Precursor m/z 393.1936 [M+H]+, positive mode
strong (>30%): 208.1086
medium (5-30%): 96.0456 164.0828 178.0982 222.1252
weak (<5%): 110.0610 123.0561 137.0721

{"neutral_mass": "392.1848", "formula": "C22H24N4O3", "fragments": "222.1252 C11H16N3O2+, 208.1086 C10H14N3O2+, 178.0982 C9H12N3O+, 164.0828 C8H10N3O+", "rdbe": "13", "smiles": "Cc1nc(N2CCOCC2)[nH]c(=O)c1CCC(=O)Nc1cccc2ccccc12", "instrument": "Bruker timsTOF Pro 2", "collision_energy": "60 eV"}
